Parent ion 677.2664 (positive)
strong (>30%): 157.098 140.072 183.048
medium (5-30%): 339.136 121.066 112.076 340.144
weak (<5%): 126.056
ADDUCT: [2M+H]+
FORMULA: C16H22N2O4S
GROUPS: amide, lactam, sulfone, benzene ring
SMILES: c1(S(C)(=O)=O)ccc(C(C)NC(=O)C2CCN(C)C(=O)C2)cc1
INSTRUMENT: Bruker timsTOF Pro 2
COLLISION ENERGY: 60 eV
CCS: 240.3
